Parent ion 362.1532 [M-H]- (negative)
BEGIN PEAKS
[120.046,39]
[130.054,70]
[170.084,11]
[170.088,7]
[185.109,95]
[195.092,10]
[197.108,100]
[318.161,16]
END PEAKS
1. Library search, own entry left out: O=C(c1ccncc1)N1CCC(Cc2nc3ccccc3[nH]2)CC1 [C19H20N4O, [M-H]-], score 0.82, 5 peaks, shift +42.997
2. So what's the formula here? C21H21N3O3
3. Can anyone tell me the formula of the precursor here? C21H20N3O3-
4. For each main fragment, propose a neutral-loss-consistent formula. 197.108 C13H13N2-; 185.109 C12H13N2-; 130.054 C8H6N2-
5. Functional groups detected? carboxylic acid; amide; benzene ring; piperidine; imidazole
6. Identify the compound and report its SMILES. O=C(O)c1ccc(C(=O)N2CCC(Cc3nc4ccccc4[nH]3)CC2)cc1
7. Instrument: Bruker timsTOF Pro 2
8. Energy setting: 40 eV
9. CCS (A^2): 192.8
